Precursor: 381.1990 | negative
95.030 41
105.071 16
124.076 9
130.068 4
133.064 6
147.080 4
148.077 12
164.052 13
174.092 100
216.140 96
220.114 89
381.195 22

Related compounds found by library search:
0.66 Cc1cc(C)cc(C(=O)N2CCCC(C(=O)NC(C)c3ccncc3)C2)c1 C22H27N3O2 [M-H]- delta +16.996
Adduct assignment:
[M-H]-
Monoisotopic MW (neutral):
382.2057
Formula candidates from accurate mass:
C23H27FN2O2 (+1.6 ppm), C18H27F5N2O (+5.0 ppm), C18H33F2O4P (-5.7 ppm), C20H31FN2O2S (-7.2 ppm); 55 CHNOPSFCl formulas within 10 ppm
Which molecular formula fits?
C23H27FN2O2
Suggested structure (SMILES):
Cc1cc(C)cc(C(=O)N2CCCC(C(=O)NC(C)c3cccc(F)c3)C2)c1
Which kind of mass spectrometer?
Bruker timsTOF Pro 2
Which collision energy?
40 eV
Collision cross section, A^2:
197.8
